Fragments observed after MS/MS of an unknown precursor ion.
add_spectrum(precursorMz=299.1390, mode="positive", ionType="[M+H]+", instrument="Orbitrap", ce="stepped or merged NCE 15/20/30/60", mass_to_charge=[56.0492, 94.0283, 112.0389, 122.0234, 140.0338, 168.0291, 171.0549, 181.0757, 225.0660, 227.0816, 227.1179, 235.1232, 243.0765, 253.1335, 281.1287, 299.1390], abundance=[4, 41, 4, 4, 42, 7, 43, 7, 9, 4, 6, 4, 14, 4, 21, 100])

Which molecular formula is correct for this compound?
C17H18N2O3
Output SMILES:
CCCCN(C(=O)c1cccc(C(=O)O)n1)c1ccccc1
